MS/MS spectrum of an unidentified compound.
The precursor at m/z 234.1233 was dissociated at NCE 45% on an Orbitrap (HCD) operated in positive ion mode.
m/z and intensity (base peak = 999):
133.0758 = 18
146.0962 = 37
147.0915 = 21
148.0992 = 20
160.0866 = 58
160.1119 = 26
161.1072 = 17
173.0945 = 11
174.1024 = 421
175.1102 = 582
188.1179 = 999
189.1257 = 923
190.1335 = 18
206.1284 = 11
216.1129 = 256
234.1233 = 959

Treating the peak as [M+H]+ leaves a neutral of 234.1233 - 1.0073 = 233.1160 Da.
5 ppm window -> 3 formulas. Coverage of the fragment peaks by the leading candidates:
C12H15N3O2 -1.7 ppm, 100%
C7H16ClN7 +1.9 ppm, 0%
C7H15F4N3O +3.9 ppm, 0%
Checked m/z 188.1179 again - fits C11H14N3+ under C12H15N3O2, nothing fits under C7H16ClN7.
Scoring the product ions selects C12H15N3O2 (mass error -1.7 ppm, RDBE 7).
Assign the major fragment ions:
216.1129 C12H14N3O+, loss of water (H2O)
189.1257 C11H15N3+, loss of CHO2
188.1179 C11H14N3+, loss of formic acid (or H2O + CO) (CH2O2)
175.1102 C10H13N3+, loss of C2H3O2
174.1024 C10H12N3+, loss of acetic acid (C2H4O2)
Output: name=2-{tetramethyl-1H-pyrazolo[3,4-b]pyridin-5-yl}acetic acid; formula=C12H15N3O2; smiles=Cc1nc2c(c(C)nn2C)c(C)c1CC(=O)O
